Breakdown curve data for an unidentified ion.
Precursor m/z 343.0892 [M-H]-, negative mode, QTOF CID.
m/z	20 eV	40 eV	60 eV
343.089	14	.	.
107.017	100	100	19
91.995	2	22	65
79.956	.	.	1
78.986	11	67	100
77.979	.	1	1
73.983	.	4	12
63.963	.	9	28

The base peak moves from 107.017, C3H7O2S-, at the lowest energy to 78.986, CH3O2S-, at the highest.
Question: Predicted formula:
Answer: C15H21ClN2O3S
Question: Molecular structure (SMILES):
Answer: CC(C(=O)NC1CCCN(c2ccccc2Cl)C1)S(C)(=O)=O
